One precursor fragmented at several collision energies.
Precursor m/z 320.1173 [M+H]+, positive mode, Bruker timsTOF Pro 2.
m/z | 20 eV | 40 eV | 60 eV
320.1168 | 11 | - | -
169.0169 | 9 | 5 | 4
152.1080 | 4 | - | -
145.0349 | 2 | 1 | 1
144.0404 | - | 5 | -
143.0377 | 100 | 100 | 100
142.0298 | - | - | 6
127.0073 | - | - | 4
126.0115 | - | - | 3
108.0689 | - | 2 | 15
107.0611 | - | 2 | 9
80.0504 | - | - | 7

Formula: C16H18ClN3O2
Smiles: Cc1nccc(NC(=O)NC(CO)Cc2ccccc2)c1Cl
Name: 3-(3-chloro-2-methylpyridin-4-yl)-1-[(2S)-1-hydroxy-3-phenylpropan-2-yl]urea
